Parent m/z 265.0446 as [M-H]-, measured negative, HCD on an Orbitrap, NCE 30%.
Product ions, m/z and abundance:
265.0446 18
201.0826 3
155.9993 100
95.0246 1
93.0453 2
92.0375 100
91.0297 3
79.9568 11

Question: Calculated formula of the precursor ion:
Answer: C12H10FN2O2S-
Question: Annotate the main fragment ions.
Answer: 155.9993 C5H4N2O2S-, 92.0375 C5H4N2-
Question: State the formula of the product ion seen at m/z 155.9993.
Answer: C5H4N2O2S-
Question: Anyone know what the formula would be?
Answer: C12H11FN2O2S
Question: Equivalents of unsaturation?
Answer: 8
Question: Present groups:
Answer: sulfonamide, benzene ring, pyridine, aryl fluoride
Question: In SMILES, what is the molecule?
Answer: O=S(=O)(Cc1ccc(F)cc1)Nc1cccnc1
